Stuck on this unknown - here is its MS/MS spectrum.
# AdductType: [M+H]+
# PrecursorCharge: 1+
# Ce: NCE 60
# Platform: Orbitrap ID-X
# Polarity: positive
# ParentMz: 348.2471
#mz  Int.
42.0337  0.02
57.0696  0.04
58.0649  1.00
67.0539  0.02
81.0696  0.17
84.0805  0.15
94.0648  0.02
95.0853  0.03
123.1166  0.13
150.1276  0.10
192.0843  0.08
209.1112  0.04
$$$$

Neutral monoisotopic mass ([M+H]+): 348.2471 - 1.0073 = 347.2398 Da
formula_candidates=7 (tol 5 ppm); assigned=C20H33N3S; error=+0.9 ppm; rdbe=6
Fragment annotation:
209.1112 C11H17N2S+, loss of C9H17N
192.0843 C11H14NS+, loss of C9H20N2
150.1276 C10H16N+, loss of C10H18N2S
123.1166 C9H15+, loss of C11H19N3S
84.0805 C5H10N+, loss of C15H24N2S; tetrahydropyridinium (piperidine type)
81.0696 C6H9+, loss of C14H25N3S
58.0649 C3H8N+, loss of C17H26N2S
57.0696 C4H9+, loss of C16H25N3S; butyl cation
Fragment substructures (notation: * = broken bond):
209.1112 *NC(=S)Nc1ccc(CCCC)cc1
192.0843 *C(=S)Nc1ccc(CCCC)cc1
150.1276 *Nc1ccc(CCCC)cc1
57.0696 *CCCC
The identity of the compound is CCCCc1ccc(NC(=S)NC2CC(C)(C)NC(C)(C)C2)cc1, formula C20H33N3S.
